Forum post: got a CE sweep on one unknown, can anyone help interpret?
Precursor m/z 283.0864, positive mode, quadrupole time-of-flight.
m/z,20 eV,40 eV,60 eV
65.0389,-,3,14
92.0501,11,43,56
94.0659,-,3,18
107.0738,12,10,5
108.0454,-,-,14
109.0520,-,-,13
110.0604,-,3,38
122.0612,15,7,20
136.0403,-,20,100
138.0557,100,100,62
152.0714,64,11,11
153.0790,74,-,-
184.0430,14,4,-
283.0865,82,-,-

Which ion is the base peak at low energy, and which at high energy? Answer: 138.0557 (C7H8NO2+) and 136.0403 (C7H6NO2+), respectively.
Q: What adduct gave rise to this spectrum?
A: [M+H]+
Q: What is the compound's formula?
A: C11H14N4O3S
Q: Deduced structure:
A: COc1ccnc(CSc2n[nH]c(=O)n2C)c1OC
